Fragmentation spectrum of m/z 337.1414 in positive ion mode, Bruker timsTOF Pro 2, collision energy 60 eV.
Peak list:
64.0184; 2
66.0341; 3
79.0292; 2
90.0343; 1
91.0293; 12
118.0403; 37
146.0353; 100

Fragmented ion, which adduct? [M+H]+
Monoisotopic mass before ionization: 336.1335
Precursor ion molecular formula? C17H17N6O2+
Main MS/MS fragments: 146.0353 C7H4N3O+, 118.0403 C6H4N3+
Peak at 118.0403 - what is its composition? C6H4N3+
Proposed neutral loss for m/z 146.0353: C10H13N3O
Provide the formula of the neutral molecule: C17H16N6O2
What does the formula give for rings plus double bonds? 13
What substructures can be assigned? amide; methoxy; benzene ring; pyrazole; pyrimidine
What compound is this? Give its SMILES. COCCn1ncc2ccc(NC(=O)c3cnn4cccnc34)cc21
